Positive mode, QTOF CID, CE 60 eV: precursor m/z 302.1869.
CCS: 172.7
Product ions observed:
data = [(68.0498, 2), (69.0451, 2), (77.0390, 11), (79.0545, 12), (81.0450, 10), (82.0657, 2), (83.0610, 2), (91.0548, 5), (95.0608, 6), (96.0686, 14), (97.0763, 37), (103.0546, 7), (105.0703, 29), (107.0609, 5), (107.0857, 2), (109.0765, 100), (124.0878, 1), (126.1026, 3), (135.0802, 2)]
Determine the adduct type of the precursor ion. [M+H]+. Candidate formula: C17H23N3O2. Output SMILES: c1(CCNC(=O)CCOc2ccc(C)c(C)c2)nccn1C. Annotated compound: 3-(3,4-dimethylphenoxy)-N-[2-(1-methyl-1H-imidazol-2-yl)ethyl]propanamide.
